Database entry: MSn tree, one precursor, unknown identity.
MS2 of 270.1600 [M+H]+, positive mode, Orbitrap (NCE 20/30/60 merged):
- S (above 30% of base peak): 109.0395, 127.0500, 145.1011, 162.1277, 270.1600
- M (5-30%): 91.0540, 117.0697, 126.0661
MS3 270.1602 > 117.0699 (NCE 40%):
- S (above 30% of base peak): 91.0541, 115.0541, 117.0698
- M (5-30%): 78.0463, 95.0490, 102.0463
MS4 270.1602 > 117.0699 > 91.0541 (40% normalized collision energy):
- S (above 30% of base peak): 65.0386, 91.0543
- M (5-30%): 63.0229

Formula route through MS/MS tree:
C16H20N3O+ -(C7H11N3O)-> C9H9+ -(C2H2)-> C7H7+
FORMULA: C16H19N3O
SMILES: CCC1Cc2ccccc2CN1C(=O)c1cc(C)[nH]n1
